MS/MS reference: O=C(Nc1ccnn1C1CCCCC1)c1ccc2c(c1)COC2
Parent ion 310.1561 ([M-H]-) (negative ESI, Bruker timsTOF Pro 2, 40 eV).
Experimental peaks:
picco 108.021 int. 57 = C4H2N3O-; picco 119.050 int. 18 = C8H7O-; picco 190.098 int. 3 = C10H12N3O-; picco 199.075 int. 2; picco 200.082 int. 5 = C11H10N3O-; picco 226.063 int. 18 = C12H8N3O2-; picco 228.078 int. 100 = C12H10N3O2-; picco 281.155 int. 3 = C17H19N3O-; picco 308.141 int. 6; picco 310.158 int. 41 = C18H20N3O2-
